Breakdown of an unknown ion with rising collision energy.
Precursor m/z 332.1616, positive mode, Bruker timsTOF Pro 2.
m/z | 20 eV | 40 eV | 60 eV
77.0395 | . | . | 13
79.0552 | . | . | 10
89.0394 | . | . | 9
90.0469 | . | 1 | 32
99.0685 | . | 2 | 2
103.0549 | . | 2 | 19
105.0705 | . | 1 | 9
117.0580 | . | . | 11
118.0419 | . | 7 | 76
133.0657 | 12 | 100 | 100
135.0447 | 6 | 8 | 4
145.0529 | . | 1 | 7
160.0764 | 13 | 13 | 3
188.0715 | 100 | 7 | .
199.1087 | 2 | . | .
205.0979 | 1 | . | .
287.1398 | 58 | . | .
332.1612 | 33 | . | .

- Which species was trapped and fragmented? [M+H]+
- Elemental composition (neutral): C17H21N3O4
- Annotation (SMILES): COc1ccc(-c2nc(CN3CCOC(C)C3C(N)=O)co2)cc1
- Molecule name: (2R,3S)-4-{[2-(4-methoxyphenyl)-1,3-oxazol-4-yl]methyl}-2-methylmorpholine-3-carboxamide
